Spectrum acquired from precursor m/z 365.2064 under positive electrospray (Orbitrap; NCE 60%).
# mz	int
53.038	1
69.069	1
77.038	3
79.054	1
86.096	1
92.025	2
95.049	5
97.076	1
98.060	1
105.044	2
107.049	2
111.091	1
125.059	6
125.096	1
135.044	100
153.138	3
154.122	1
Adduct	[M+H]+
Neutral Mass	364.1998
Precursor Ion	C19H29N2O5+
Fragments	135.044 C8H7O2+; 125.059 C7H9O2+; 95.049 C6H7O+
Diagnostic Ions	135.044 = methylenedioxybenzyl or methoxybenzoyl, 77.038 = phenyl
Formula	C19H28N2O5
Rdbe	7
Groups	ester; amide; methoxy; benzene ring
Name	methyl N-(4-(((4-methoxyphenyl)carbonyl)amino)butanoyl)leucinate
Smiles	O(C)C(=O)C(CC(C)C)NC(=O)CCCNC(=O)c1ccc(OC)cc1
